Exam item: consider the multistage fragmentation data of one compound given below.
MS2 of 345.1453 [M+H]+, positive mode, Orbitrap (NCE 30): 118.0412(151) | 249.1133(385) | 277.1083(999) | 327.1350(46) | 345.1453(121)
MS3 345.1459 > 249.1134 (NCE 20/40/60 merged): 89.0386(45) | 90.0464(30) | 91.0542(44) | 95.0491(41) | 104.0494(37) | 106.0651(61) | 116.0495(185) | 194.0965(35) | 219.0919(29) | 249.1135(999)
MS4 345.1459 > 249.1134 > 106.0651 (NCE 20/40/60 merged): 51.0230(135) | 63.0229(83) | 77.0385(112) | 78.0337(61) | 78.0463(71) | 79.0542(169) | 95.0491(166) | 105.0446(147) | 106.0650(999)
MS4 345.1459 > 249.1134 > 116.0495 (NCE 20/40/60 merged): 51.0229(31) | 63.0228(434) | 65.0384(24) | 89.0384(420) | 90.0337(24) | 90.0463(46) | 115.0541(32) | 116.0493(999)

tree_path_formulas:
C19H17N6O+ -(C4H4N2O)-> C15H13N4+ -(C8H5N3)-> C7H8N+
C19H17N6O+ -(C4H4N2O)-> C15H13N4+ -(C7H7N3)-> C8H6N+
{"formula": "C19H16N6O", "smiles": "O=C(Nc1cc(-c2ccncc2)[nH]n1)c1ccc(Cn2cccn2)cc1"}
